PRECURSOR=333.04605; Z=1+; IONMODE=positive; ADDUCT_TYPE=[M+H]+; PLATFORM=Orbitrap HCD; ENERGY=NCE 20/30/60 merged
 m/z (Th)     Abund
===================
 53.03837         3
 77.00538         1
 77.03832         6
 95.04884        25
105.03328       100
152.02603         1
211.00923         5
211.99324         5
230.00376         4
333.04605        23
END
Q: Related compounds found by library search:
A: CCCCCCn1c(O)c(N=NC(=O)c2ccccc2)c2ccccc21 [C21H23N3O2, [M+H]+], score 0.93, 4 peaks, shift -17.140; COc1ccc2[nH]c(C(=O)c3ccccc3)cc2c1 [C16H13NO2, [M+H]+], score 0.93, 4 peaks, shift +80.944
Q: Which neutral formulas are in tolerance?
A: C16H13ClN2O2S (+0.4 ppm), C7H14F5N2O3PS (+1.5 ppm), C10H8F3N6O2P (-3.2 ppm), C12H6F2N8S (-5.0 ppm); 54 CHNOPSFCl formulas within 5 ppm
Q: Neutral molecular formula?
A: C16H13ClN2O2S
Q: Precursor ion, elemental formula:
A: C16H14ClN2O2S+
Q: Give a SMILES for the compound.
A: O=C(c1ccccc1)N1CC(O)N(c2ccc(Cl)cc2)C1=S
